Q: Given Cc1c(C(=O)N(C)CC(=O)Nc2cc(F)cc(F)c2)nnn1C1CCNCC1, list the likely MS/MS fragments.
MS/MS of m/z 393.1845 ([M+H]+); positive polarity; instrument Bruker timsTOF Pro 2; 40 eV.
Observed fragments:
# INTENSE [above 30% of base peak]
84.0819 153.0781
# MODERATE [5-30%]
110.0352
# FAINT [below 5%]
181.0720 236.1515 82.0654 264.1482 241.0796
CCS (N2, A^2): 200.8
